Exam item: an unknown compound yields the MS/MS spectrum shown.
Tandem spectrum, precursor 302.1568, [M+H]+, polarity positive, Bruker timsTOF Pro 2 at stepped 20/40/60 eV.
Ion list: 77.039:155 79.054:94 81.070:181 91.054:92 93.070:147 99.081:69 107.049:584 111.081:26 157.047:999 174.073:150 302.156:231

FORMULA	C15H21F2NO3
SMILES	OCCC1(NCc2ccc(OC(F)F)cc2)CCOCC1
